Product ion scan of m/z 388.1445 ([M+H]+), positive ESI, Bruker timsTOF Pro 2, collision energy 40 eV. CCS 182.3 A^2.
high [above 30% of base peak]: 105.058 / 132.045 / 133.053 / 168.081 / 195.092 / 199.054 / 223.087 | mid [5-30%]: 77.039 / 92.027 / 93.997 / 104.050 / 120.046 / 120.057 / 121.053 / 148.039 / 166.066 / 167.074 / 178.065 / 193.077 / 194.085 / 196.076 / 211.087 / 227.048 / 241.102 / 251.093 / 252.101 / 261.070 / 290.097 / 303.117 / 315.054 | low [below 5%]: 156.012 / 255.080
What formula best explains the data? C18H21N5O3S. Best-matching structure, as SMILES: CC(C)N(C)S(=O)(=O)c1ccc(NC(=O)Cn2nnc3ccccc32)cc1.
